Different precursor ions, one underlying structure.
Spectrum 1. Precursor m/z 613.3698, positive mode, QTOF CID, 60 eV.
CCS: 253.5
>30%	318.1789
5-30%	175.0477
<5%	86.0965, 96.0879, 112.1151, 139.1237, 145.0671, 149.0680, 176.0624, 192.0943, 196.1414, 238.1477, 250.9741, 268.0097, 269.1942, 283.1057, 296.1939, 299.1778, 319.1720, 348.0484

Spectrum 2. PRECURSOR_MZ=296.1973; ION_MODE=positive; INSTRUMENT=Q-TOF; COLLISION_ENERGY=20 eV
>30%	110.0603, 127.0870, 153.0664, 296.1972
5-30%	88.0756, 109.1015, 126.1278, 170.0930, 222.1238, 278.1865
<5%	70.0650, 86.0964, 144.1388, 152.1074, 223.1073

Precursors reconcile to 295.1903 from 613.3698 as [2M+Na]+, 295.1900 from 296.1973 as [M+H]+.
1. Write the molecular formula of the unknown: C15H25N3O3
2. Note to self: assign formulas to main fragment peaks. from the [2M+Na]+ precursor, 318.1789 C15H25N3NaO3+, 175.0477 C7H8N2NaO2+
3. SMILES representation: Cc1nc(CNC(=O)NC2CC(C)(C)OC2(C)C)oc1C
4. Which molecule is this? 3-[(4,5-dimethyl-1,3-oxazol-2-yl)methyl]-1-(2,2,5,5-tetramethyloxolan-3-yl)urea
